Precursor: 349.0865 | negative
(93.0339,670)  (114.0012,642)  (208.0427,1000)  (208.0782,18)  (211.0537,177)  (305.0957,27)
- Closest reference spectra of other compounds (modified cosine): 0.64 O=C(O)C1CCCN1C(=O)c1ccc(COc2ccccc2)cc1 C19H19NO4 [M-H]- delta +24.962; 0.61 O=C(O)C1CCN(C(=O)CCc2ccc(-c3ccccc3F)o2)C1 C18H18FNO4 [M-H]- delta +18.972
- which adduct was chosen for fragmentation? [M-H]-
- Possible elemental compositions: C11H17Cl2FN8 (+0.1 ppm), C16H18N2O5S (+0.4 ppm), C11H21F3N2O3S2 (-2.3 ppm), C9H15F5N6OS (-3.0 ppm), C18H20Cl2N2O (-4.3 ppm); 60 CHNOPSFCl formulas within 5 ppm
- Chemical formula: C16H18N2O5S
- Which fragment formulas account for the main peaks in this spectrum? 211.0537 C9H11N2O2S-; 93.0339 C6H5O-
- Classification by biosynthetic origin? Amino acids and Peptides / β-lactams
- Record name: penicillin v
- 2D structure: CC1(C)SC2C(NC(=O)COc3ccccc3)C(=O)N2C1C(=O)O
- Instrument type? Orbitrap ID-X
- Energy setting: NCE 20%
